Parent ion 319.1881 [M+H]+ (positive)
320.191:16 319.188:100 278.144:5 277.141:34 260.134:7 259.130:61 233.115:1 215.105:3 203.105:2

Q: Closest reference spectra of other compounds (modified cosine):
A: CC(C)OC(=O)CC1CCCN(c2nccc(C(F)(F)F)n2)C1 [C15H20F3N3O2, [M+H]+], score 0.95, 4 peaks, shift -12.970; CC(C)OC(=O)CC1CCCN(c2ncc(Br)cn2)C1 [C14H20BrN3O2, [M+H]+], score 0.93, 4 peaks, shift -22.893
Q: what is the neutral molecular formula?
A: C15H22N6O2
Q: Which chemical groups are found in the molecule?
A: morpholine; pyrazole; pyrimidine
Q: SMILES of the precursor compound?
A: C1C(COC(C)C)OCCN1c1ncnc(-n2cccn2)c1N
Q: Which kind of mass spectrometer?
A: Bruker timsTOF Pro 2
Q: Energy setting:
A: 20 eV
Q: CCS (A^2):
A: 171.3
